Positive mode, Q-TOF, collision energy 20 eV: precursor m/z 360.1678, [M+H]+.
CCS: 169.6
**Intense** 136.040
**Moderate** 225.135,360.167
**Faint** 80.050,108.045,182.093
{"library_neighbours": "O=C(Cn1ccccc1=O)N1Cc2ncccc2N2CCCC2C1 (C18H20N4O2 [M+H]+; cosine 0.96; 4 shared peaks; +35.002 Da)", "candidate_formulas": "C17H21N5O4 (+3.3 ppm), C13H26FNO9 (+3.8 ppm), C12H21F4N5O3 (+6.9 ppm), C16H24F2N3O2P (+8.6 ppm); 61 CHNOPSFCl formulas within 10 ppm", "formula": "C17H21N5O4", "fragments": "225.135 C10H17N4O2+; 136.040 C7H6NO2+; 108.045 C6H6NO+", "rdbe": "10", "smiles": "Cc1noc(C2CN(C3CN(C(=O)Cn4ccccc4=O)C3)CCO2)n1"}
